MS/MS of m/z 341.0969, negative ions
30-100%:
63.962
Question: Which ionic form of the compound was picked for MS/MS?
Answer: [M-H]-
Question: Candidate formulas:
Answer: C26H14O (-0.8 ppm), C18H18N2O3S (+1.1 ppm), C16H20FO5P (+2.7 ppm); 44 CHNOPSFCl formulas within 5 ppm
Question: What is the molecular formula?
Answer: C18H18N2O3S
Question: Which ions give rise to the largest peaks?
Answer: 63.962 O2S-
Question: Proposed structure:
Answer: Cc1cccc(CS(=O)(=O)NCc2ccc(-c3ccco3)nc2)c1
Question: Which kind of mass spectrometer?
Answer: Orbitrap ID-X
Question: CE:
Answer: NCE 60
